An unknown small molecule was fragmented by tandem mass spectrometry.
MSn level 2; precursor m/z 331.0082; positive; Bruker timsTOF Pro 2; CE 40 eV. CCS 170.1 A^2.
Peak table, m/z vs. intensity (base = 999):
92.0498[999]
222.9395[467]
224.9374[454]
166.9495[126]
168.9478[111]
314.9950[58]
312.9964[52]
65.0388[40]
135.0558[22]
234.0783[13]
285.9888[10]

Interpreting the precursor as [M+H]+ gives M = 331.0082 - 1.0073, i.e. 330.0009 Da.
Allowing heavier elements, C15H11BrN2O2 fits at +1.6 ppm (RDBE 11).
Major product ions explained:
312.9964 C15H10BrN2O+, loss of water (H2O)
222.9395 C9H4BrO2+, loss of C6H8N2
166.9495 C7H4Br+, loss of C8H8N2O2
92.0498 C6H6N+, loss of C9H6BrNO2
Fragments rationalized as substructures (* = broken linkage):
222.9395 *C(=O)c1cc2cc(Br)ccc2o1
92.0498 *Cc1ccccn1
Compound: O=C(NCc1ccccn1)c1cc2cc(Br)ccc2o1; Formula: C15H11BrN2O2
